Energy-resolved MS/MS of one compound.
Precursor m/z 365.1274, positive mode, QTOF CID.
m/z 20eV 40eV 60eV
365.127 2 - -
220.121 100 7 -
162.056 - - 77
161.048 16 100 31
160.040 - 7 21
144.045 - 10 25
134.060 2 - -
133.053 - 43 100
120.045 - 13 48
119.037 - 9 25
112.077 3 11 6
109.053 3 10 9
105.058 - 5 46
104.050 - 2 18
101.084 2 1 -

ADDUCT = [M+H]+
FRAGMENTS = 220.121 C12H16N2O2+; 162.056 C9H8NO2+; 160.040 C9H6NO2+; 144.045 C9H6NO+; 120.045 C7H6NO+; 112.077 C6H10NO+; 105.058 C7H7N+; 104.050 C7H6N+
FORMULA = C16H20N4O4S
SMILES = CCCNC(=O)C1CN(S(=O)(=O)c2cnn(C)c2)c2ccccc2O1
